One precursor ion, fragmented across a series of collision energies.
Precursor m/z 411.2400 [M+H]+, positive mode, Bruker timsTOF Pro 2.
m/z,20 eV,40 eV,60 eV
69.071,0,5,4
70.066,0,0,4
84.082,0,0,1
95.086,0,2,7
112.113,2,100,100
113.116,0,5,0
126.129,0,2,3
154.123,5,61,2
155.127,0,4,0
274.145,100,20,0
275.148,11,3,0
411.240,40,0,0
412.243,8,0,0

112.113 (C7H14N+) becomes the base peak at high energy, while 274.145 (C16H20NO3+) holds that role at low energy.
Peak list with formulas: 274.145 C16H20NO3+, 154.123 C9H16NO+, 112.113 C7H14N+
Deduce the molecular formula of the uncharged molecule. C23H30N4O3
Connectivity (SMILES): CC1CCCC(C)N1C(=O)COc1ccc(C(=O)N2CCC(n3cccn3)C2)cc1
What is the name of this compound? 1-(2,6-dimethylpiperidin-1-yl)-2-{4-[3-(1H-pyrazol-1-yl)pyrrolidine-1-carbonyl]phenoxy}ethan-1-one
